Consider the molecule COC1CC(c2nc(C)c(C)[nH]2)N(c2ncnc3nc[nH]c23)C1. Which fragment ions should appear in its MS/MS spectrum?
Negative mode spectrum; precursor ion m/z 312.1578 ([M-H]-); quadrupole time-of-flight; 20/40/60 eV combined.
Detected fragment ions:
intense, > 30 % | 134.0475 [C5H4N5-] 184.0634 [C9H6N5-] 280.1324 [C14H14N7-] 312.1588 [C15H18N7O-]
moderate, 5–30 % | 92.0252 107.0367 117.0209 [C5HN4-] 133.0391 216.0892 [C10H10N5O-]
faint, ≤ 5 % | 132.0316 [C5H2N5-] 144.0318 [C6H2N5-]
